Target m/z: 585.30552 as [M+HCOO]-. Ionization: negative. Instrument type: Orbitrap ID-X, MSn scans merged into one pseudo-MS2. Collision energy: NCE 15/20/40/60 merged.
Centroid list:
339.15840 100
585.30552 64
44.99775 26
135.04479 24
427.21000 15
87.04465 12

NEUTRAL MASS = 540.3087
CANDIDATE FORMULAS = C27H44F4O6 (-0.2 ppm), C17H43ClF2N10O5 (-0.2 ppm), C23H43F3N6O3S (+0.7 ppm), C32H44O7 (-2.6 ppm); 105 CHNOPSFCl formulas within 5 ppm
FORMULA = C32H44O7
PRECURSOR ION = C33H45O9-
CLASS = Lipids and lipid-like molecules > Steroids and steroid derivatives > Pregnane steroids
SMILES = CC(C)C(=O)OCC(=O)C12OC(C3CCCCC3)OC1CC1C3CCC4=CC(=O)C=CC4(C)C3C(O)CC12C
NAME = Ciclesonide
